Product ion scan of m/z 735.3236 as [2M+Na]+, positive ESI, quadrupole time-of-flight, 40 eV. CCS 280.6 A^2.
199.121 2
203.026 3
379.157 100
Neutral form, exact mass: 356.1671
Give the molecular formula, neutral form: C19H24N4OS
Calculated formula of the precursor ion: C38H48N8NaO2S2+
Identify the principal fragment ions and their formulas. 379.157 C19H24N4NaOS+
Annotation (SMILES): Cc1cccc(N2CCN(C(=O)NC(c3nccs3)C3CC3)CC2)c1
